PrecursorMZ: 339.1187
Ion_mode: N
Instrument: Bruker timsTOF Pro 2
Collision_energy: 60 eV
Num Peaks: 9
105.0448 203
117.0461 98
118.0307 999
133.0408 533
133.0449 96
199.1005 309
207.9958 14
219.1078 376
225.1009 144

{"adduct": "[M-H]-", "fragments": "199.1005 C13H13NO-", "formula": "C16H21FN2O3S", "rdbe": "7", "groups": "amide; benzene ring", "smiles": "CS(C)(=O)=NC(=O)c1ccc(NC(=O)C2CCC(F)CC2)cc1"}
